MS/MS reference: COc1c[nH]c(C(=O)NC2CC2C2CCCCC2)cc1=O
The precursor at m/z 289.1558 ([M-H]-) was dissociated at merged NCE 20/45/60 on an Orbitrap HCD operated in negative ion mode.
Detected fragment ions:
289.1553, 100 (C16H21N2O3-)
274.1318, 60 (C15H18N2O3-)
109.0166, 21 (C5H3NO2-)
81.0216, 11 (C4H3NO-)
41.9981, 4 (CNO-)
163.0145, 3 (C7H3N2O3-)
246.1371, 3 (C14H18N2O2-)
65.9981, 3
